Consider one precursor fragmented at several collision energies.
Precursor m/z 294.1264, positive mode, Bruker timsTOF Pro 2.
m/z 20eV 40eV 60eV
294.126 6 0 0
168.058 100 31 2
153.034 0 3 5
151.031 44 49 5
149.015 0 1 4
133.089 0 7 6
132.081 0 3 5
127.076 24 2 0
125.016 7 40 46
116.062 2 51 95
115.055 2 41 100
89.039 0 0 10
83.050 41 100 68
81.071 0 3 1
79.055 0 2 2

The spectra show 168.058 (C9H11ClN+) as the strongest signal at low energy, with 115.055 (C9H7+) taking its place at high energy.
Question: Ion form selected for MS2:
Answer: [M+H]+
Question: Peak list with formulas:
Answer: 168.058 C9H11ClN+; 151.031 C9H8Cl+; 127.076 C7H11O2+; 125.016 C7H6Cl+; 116.062 C9H8+; 115.055 C9H7+; 83.050 C5H7O+
Question: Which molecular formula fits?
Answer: C16H20ClNO2
Question: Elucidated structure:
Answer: O=C(CC1CCOCC1)NC1CC1c1ccc(Cl)cc1
